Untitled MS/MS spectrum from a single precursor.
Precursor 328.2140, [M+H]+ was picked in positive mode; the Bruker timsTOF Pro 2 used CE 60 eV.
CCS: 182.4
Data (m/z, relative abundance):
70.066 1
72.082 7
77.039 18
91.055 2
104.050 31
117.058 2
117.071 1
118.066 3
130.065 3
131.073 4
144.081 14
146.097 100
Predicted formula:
C18H25N5O
Structural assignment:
CN(C)CCn1ccc(NC(=O)C2CCCN2c2ccccc2)n1
